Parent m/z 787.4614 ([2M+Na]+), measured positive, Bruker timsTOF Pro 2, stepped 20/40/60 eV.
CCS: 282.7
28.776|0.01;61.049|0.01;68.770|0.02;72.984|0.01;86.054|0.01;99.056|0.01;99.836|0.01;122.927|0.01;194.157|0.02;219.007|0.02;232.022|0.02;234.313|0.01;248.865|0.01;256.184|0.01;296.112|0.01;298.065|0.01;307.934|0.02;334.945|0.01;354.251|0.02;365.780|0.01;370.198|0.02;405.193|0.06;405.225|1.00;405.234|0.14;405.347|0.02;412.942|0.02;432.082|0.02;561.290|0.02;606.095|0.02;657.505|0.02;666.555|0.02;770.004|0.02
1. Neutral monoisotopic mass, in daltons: 382.2369
2. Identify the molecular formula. C22H30N4O2
3. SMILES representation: CCn1cc(C2OCCC2C(=O)N2CCN(C(C)C)c3ccccc3C2)cn1
